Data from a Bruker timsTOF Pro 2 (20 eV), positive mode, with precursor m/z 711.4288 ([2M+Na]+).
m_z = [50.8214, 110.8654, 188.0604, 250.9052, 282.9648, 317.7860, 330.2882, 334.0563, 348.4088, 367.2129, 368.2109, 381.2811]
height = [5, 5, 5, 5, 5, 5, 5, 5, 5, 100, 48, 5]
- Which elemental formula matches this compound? C19H28N4O2
- Can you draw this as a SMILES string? CCn1c(CN(C)C(=O)CNC(=O)CC(C)(C)C)nc2ccccc21
